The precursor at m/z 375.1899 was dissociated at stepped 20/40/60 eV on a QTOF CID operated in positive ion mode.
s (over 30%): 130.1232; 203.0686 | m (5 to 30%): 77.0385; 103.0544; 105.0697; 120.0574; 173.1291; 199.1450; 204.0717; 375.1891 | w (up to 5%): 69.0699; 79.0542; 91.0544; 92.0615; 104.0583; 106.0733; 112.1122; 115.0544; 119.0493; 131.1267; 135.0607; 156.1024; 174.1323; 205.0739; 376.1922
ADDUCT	[M+H]+
NEUTRAL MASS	374.1817
PRECURSOR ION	C18H26F3N2O3+
FRAGMENTS	203.0686 C10H10F3O+, 173.1291 C8H17N2O2+, 130.1232 C7H16NO+, 105.0697 C8H9+, 103.0544 C8H7+
DIAGNOSTIC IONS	91.0544 = benzyl/tropylium; 77.0385 = phenyl
FORMULA	C18H25F3N2O3
RDBE	6
GROUPS	urea, benzene ring, morpholine, trifluoromethyl
SMILES	CCC1(C)CN(C(=O)NC(C)c2ccc(OCC(F)(F)F)cc2)CCO1
NAME	2-ethyl-2-methyl-N-{1-[4-(2,2,2-trifluoroethoxy)phenyl]ethyl}morpholine-4-carboxamide
